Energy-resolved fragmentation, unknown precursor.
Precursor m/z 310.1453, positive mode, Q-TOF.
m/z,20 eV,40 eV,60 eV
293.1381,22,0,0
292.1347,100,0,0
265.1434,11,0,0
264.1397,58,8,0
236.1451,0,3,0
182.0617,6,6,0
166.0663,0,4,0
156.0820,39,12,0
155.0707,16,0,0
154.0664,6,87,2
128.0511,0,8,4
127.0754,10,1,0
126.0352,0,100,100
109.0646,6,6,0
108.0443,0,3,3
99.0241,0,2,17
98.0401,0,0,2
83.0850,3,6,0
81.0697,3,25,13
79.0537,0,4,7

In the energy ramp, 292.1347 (C16H19FNO3+) starts as the base peak and 126.0352 (C6H5FNO+) ends as it.
1. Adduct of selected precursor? [M+H]+
2. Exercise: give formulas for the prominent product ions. 292.1347 C16H19FNO3+, 264.1397 C15H19FNO2+, 156.0820 C8H11FNO+, 155.0707 C8H11O3+, 154.0664 C8H9FNO+, 127.0754 C7H11O2+, 126.0352 C6H5FNO+, 81.0697 C6H9+
3. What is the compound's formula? C16H20FNO4
4. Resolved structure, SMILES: CCOc1ccc(NC(=O)C2CCCC(C(=O)O)C2)c(F)c1
5. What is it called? 3-[(4-ethoxy-2-fluorophenyl)carbamoyl]cyclohexane-1-carboxylic acid
